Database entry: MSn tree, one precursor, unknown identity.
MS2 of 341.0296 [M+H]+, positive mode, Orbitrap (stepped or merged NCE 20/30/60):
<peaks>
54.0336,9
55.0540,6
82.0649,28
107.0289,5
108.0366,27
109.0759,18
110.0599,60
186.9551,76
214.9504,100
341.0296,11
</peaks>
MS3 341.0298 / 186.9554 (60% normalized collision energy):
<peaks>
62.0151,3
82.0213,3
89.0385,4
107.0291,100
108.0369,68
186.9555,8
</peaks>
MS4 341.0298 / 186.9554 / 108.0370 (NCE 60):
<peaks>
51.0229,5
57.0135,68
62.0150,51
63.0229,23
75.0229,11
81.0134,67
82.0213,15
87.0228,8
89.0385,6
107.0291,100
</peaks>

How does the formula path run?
C14H15BrFN2O2+, minus C7H10N2O2 gives C7H5BrF+, minus Br gives C7H5F+
{"formula": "C14H14BrFN2O2", "smiles": "Cc1c(Br)cc(F)cc1C(=O)NCc1coc(CC)n1"}
